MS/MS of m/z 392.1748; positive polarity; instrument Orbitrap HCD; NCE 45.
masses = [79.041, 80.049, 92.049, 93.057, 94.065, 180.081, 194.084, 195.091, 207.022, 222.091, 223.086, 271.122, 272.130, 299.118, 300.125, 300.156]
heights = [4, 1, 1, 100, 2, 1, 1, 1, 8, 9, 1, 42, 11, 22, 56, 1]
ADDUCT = [M+H]+
FORMULA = C26H21N3O
PRECURSOR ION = C26H22N3O+
FRAGMENTS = 300.125 C20H16N2O+, 299.118 C20H15N2O+, 272.130 C19H16N2+, 271.122 C19H15N2+, 222.091 C15H12NO+, 93.057 C6H7N+, 79.041 C5H5N+
CLASS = Organoheterocyclic compounds / Indoles and derivatives
SMILES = O=C1N(c2ccccc2)c2ccccc2C1(Cc1ccncc1)Cc1ccncc1
NAME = Linopirdine
